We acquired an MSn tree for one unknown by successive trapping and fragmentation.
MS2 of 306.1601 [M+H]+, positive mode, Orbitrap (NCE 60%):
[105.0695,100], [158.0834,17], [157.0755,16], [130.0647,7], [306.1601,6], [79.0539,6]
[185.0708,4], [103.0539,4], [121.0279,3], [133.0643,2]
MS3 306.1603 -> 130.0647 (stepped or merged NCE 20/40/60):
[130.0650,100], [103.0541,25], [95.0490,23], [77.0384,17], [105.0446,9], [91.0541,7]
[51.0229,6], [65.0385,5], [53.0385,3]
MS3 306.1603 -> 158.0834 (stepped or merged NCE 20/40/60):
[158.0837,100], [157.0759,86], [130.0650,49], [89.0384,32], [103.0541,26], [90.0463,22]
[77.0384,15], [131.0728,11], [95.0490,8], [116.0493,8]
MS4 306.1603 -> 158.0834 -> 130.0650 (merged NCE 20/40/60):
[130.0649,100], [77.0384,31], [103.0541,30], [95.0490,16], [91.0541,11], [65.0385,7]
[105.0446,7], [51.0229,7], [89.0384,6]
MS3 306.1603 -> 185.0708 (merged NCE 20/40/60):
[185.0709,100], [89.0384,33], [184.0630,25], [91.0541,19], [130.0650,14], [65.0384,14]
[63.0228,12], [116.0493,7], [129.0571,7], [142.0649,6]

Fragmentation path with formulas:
C19H20N3O+ -(C10H12N2O)-> C9H8N+
C19H20N3O+ -(C9H10NO)-> C10H10N2+ -(CH2N)-> C9H8N+
C19H20N3O+ -(C8H11N)-> C11H9N2O+
1. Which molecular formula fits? C19H19N3O
2. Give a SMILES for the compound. Cc1ccc(C)c(C(=O)NCc2ccc(-n3ccnc3)cc2)c1
3. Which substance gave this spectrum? N-{[4-(1H-IMIDAZOL-1-YL)PHENYL]METHYL}-2,5-DIMETHYLBENZAMIDE
